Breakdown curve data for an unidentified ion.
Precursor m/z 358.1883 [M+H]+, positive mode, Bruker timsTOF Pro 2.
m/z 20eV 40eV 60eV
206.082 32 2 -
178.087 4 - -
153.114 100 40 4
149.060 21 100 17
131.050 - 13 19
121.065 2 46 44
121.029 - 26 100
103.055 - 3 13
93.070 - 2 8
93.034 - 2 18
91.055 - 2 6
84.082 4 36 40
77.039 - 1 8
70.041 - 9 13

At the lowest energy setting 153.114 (C7H13N4+) is the base peak; at the highest, 121.029 (C7H5O2+) is.
Q: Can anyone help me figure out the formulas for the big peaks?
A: 206.082 C11H12NO3+, 153.114 C7H13N4+, 149.060 C9H9O2+, 131.050 C9H7O+, 121.065 C8H9O+, 121.029 C7H5O2+, 103.055 C8H7+, 93.034 C6H5O+
Q: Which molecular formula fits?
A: C18H23N5O3
Q: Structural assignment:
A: c1(C2CCCCN2C(=O)CNC(=O)c2ccccc2OCC)nc[nH]n1
